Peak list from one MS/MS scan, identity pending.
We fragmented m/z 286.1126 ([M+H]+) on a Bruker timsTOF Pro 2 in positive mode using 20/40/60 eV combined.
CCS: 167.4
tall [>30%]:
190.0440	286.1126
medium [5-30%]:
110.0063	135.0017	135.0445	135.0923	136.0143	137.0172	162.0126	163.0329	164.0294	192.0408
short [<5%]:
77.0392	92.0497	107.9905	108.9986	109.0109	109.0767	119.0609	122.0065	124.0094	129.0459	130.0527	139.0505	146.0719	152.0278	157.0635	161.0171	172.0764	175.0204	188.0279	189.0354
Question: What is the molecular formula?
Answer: C14H15N5S
Question: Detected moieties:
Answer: aniline nitrogen; thiophene; pyrazole; pyrimidine
Question: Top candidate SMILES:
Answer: Cc1cc(C)n(C2CN(c3ncnc4sccc34)C2)n1
